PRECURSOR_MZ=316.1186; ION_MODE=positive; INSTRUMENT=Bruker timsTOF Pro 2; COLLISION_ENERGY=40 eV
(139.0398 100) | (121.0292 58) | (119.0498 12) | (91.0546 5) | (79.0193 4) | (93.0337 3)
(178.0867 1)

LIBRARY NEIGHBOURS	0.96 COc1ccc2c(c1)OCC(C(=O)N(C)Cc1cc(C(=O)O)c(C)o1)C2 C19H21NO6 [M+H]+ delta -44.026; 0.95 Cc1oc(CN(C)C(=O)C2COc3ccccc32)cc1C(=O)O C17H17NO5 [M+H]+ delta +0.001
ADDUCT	[M+H]+
FORMULA	C17H17NO5
FRAGMENTS	139.0398 C7H7O3+; 121.0292 C7H5O2+; 119.0498 C8H7O+; 91.0546 C7H7+; 79.0193 C5H3O+
SMILES	Cc1oc(CN(C)C(=O)C2Cc3ccccc3O2)cc1C(=O)O
